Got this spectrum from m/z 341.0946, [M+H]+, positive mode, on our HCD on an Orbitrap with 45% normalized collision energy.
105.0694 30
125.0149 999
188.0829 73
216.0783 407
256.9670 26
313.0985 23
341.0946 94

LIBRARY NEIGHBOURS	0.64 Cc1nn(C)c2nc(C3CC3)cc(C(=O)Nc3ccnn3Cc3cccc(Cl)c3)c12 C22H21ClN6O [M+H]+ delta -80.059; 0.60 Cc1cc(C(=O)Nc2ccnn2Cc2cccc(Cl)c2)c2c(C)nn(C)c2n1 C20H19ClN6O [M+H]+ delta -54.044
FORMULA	C20H17ClO3
FRAGMENTS	216.0783 C13H12O3+; 188.0829 C12H12O2+; 125.0149 C7H6Cl+
SMILES	O=c1oc2cc(OCc3ccccc3Cl)ccc2c2c1CCCC2
